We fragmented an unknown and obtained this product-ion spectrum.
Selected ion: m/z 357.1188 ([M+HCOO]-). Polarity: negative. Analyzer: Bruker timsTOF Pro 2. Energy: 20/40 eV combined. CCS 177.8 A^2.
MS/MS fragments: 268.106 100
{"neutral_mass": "312.1198", "precursor_ion": "C15H16F3N4O3-", "fragments": "268.106 C13H13F3N3-", "formula": "C14H15F3N4O", "rdbe": "8", "groups": "aniline nitrogen; nitrile; urea; benzene ring; trifluoromethyl", "smiles": "N#Cc1ccc(N2CCCN(C(N)=O)CC2)cc1C(F)(F)F"}
